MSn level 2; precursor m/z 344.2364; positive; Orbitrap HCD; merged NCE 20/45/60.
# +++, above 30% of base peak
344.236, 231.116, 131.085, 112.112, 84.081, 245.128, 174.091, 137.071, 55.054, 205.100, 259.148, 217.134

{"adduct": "[M+H]+", "candidate_formulas": "C17H33N3O2S (-0.7 ppm), C15H27F2N7 (-1.4 ppm), C25H29N (-2.6 ppm), C10H30FN9OS (+3.8 ppm), C18H34NO3P (+4.3 ppm); 9 CHNOPSFCl formulas within 5 ppm", "formula": "C17H33N3O2S", "smiles": "CC1CC(C)CN(S(=O)(=O)N2CCC(N3CCCCC3)CC2)C1", "name": "1'-[(3,5-dimethylpiperidin-1-yl)sulfonyl]-1,4'-bipiperidine"}
